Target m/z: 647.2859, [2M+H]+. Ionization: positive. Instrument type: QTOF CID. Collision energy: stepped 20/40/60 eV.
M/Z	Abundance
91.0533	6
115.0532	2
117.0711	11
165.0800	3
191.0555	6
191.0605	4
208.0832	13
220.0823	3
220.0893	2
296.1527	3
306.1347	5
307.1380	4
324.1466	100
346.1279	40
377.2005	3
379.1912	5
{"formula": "C17H17N5O2", "fragments": "324.1466 C17H18N5O2+; 208.0832 C8H10N5O2+; 117.0711 C9H9+", "rdbe": "12", "groups": "amide; alcohol; benzene ring; pyrimidine", "smiles": "O=C(NC1CC1c1ccccc1)c1nc2ncc(CCO)cn2n1"}
